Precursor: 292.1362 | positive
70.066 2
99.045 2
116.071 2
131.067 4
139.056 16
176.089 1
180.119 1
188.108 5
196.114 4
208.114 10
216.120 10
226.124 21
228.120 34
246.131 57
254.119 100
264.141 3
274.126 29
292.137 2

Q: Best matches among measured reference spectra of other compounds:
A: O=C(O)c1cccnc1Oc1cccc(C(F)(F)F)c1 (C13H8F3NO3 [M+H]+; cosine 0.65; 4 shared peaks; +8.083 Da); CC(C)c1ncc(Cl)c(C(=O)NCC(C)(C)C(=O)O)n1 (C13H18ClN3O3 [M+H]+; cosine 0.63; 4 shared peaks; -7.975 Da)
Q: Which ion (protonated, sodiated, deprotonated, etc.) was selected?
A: [M+H]+
Q: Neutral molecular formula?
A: C13H19F2NO4
Q: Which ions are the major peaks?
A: 274.126 C13H18F2NO3+; 246.131 C12H18F2NO2+; 228.120 C12H16F2NO+; 226.124 C12H17FNO2+; 139.056 C8H8FO+
Q: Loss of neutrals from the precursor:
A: H2O (water) to 274.126; CH2O2 (formic acid (or H2O + CO)) to 246.131
Q: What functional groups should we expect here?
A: lactone; amide; alcohol
Q: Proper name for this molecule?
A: 2,2-difluoro-2-(1-hydroxycyclohexyl)-N-(3-methyl-2-oxooxolan-3-yl)acetamide
Q: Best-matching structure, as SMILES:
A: C1CCCCC1(O)C(F)(F)C(=O)NC1(C)CCOC1=O
Q: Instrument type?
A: Bruker timsTOF Pro 2
Q: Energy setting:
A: 20 eV
Q: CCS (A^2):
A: 161.9
